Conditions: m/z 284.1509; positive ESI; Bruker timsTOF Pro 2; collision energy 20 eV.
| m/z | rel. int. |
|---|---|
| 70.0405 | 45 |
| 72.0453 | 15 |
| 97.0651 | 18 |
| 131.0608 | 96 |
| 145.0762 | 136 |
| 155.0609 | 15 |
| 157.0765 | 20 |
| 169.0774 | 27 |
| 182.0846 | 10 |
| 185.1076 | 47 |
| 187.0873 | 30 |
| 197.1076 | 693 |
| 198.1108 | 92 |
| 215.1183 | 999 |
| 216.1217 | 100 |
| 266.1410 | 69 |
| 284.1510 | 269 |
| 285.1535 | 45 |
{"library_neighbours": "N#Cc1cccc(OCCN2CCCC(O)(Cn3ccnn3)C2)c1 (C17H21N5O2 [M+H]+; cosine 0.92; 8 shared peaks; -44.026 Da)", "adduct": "[M+H]+", "neutral_mass": "283.1433", "candidate_formulas": "C15H17N5O (+1.1 ppm), C14H22ClN3O (-5.4 ppm), C9H22ClN5O3 (+8.9 ppm); 17 CHNOPSFCl formulas within 10 ppm", "formula": "C15H17N5O", "precursor_ion": "C15H18N5O+", "fragments": "266.1410 C15H16N5+, 215.1183 C13H15N2O+, 197.1076 C13H13N2+, 145.0762 C9H9N2+, 131.0608 C8H7N2+", "neutral_losses": "H2O (water) to 266.1410", "smiles": "N#Cc1ccc(N2CCCC(O)(Cn3ccnn3)C2)cc1"}
